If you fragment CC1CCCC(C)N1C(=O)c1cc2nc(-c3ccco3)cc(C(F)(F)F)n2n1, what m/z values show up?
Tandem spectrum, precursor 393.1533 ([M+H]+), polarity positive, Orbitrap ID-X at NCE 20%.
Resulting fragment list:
msms:
  55.054: 4  # C4H7+
  97.101: 6  # C7H13+
  140.107: 3  # C8H14NO+
  297.060: 33  # C12H8F3N4O2+
  298.044: 16  # C15H6F2N3O2+
  323.075: 9  # C14H10F3N4O2+
  393.153: 100  # C19H20F3N4O2+
